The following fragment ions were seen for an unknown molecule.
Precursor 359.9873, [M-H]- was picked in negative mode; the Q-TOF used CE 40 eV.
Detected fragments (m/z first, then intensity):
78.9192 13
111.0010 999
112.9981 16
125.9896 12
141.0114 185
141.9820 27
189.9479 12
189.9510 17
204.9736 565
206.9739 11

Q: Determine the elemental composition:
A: C14H13Cl2NO4S
Q: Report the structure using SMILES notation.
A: c1c(Cl)cc(NS(=O)(=O)c2ccc(OC)c(Cl)c2)c(O)c1C
